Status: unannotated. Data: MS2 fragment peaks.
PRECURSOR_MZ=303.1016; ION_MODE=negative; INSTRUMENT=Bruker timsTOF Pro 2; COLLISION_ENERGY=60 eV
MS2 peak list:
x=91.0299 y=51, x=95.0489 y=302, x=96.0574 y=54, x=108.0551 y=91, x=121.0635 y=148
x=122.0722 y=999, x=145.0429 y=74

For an [M-H]- ion, the uncharged species has mass 303.1016 + 1.0073 = 304.1089 Da.
Elemental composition C15H17ClN4O (-0.7 ppm, RDBE 9), picked from 51 formulas within 10 ppm.
Given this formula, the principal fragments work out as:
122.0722 C6H8N3-, loss of C9H8ClNO
108.0551 C5H6N3-, loss of C10H10ClNO
96.0574 C4H6N3-, loss of C11H10ClNO
91.0299 C5H3N2-, loss of C10H13ClN2O
Matched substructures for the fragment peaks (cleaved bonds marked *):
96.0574 *C(*)c1n[nH]c(C)n1
Identification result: 3-[1-(4-chloro-3-methylbenzoyl)pyrrolidin-3-yl]-5-methyl-1H-1,2,4-triazole (C15H17ClN4O) with SMILES Cc1nc(C2CCN(C(=O)c3ccc(Cl)c(C)c3)C2)n[nH]1.
Caveat: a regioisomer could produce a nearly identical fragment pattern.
